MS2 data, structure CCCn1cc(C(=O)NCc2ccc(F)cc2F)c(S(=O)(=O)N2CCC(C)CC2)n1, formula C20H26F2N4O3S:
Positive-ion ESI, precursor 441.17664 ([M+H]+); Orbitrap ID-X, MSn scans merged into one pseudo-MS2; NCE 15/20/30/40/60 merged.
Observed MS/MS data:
{441.17657, 100}
{298.12224, 78}
{82.06491, 76}
{127.03519, 60}
{97.08839, 49}
{112.07554, 25}
{84.08058, 15}
{169.04300, 14}
